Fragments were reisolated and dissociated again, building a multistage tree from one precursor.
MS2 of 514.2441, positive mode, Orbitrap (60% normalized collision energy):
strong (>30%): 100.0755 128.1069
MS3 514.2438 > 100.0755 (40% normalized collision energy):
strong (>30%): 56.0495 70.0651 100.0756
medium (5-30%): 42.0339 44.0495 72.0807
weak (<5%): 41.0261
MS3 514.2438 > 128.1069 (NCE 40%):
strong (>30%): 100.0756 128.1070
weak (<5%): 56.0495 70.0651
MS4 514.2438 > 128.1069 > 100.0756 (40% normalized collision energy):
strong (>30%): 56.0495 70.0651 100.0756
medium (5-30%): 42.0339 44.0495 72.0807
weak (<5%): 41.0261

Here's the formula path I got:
C29H32N5O4+ -(C24H22N4O3)-> C5H10NO+
C29H32N5O4+ -(C22H18N4O3)-> C7H14NO+ -(C2H4)-> C5H10NO+
adduct	[M+H]+
formula	C29H31N5O4
smiles	COc1cc2c(Nc3ccc(NC(=O)c4ccccc4)cc3)ncnc2cc1OCCCN1CCOCC1
